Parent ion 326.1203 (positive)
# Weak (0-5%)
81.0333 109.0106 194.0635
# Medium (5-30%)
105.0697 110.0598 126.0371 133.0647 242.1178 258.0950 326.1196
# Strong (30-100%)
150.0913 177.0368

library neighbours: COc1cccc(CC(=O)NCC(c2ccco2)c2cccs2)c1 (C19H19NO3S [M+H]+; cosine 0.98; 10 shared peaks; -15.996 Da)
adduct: [M+H]+
candidate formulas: C7H19F3N5O4P (+1.1 ppm), C11H15N7O5 (-1.4 ppm), C19H19NO2S (-1.9 ppm), C10H18F2N5O3P (+4.6 ppm); 25 CHNOPSFCl formulas within 5 ppm
formula: C19H19NO2S
fragments: 258.0950 C15H16NOS+, 242.1178 C15H16NO2+, 177.0368 C10H9OS+, 150.0913 C9H12NO+, 133.0647 C9H9O+, 126.0371 C6H8NS+, 110.0598 C6H8NO+, 105.0697 C8H9+
groups: amide, benzene ring, furan, thiophene
name: N-[2-(furan-2-yl)-2-(thiophen-2-yl)ethyl]-3-phenylpropanamide
smiles: O=C(CCc1ccccc1)NCC(c1ccco1)c1cccs1
instrument: Orbitrap ID-X
collision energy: 15% (normalized)
